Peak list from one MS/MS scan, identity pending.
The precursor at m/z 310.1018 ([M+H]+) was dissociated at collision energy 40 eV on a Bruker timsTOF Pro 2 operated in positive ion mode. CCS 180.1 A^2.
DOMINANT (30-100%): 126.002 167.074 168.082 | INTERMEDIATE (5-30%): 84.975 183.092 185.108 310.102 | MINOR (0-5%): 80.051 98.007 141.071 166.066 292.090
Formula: C17H15N3OS
Groups: amide, benzene ring, pyridine
Smiles: Cc1nscc1C(=O)NC(c1ccccc1)c1cccnc1
